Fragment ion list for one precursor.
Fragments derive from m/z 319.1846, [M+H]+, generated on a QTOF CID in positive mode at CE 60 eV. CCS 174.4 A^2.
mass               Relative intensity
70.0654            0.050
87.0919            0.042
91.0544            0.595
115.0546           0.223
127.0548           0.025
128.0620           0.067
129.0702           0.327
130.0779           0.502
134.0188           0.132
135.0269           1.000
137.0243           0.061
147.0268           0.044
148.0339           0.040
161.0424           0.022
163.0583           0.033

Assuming [M+H]+, what neutral mass results? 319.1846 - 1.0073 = 318.1773 Da.
Searched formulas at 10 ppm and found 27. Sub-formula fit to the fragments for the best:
C18H26N2OS +2.3 ppm, 98%
C10H22N8O4 +2.9 ppm, 62%
C11H23FN8S +7.2 ppm, 78%
C18H23FN2O2 +9.3 ppm, 58%
C15H22N6O2 -9.7 ppm, 58%
The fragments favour C18H26N2OS (+2.3 ppm; RDBE 7).
MS2 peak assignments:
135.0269 C8H7S+, loss of C10H20N2O
130.0779 C10H10+, loss of C8H17N2OS
129.0702 C10H9+, loss of C8H18N2OS
115.0546 C9H7+, loss of C9H20N2OS
91.0544 C7H7+, loss of C11H20N2OS; benzyl/tropylium
Conclusion: 2-methyl-1-{3-[(2,3,4,5-tetrahydro-1-benzothiepin-5-yl)amino]pyrrolidin-1-yl}propan-1-one, C18H26N2OS, CC(C)C(=O)N1CCC(NC2CCCSc3ccccc32)C1.
